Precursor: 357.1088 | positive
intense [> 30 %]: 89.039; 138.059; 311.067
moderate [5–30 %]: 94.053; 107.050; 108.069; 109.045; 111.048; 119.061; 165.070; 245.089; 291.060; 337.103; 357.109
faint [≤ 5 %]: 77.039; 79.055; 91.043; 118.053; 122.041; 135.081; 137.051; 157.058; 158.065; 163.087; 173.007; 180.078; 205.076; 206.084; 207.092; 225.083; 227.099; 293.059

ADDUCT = [M+H]+
NEUTRAL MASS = 356.1006
CANDIDATE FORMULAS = C16H18F2N2O3S (+2.5 ppm), C12H17N6O5P (+4.8 ppm), C14H18FN4O4P (-9.7 ppm); 110 CHNOPSFCl formulas within 10 ppm
FORMULA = C16H18F2N2O3S
NEUTRAL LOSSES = FH (hydrogen fluoride) to 337.103; C2H6O (ethanol) to 311.067
RDBE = 8
SMILES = CCOCc1cccc(S(=O)(=O)Nc2cccc(C(C)(F)F)n2)c1
INSTRUMENT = Bruker timsTOF Pro 2
COLLISION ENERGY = stepped 20/40/60 eV
CCS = 178.6
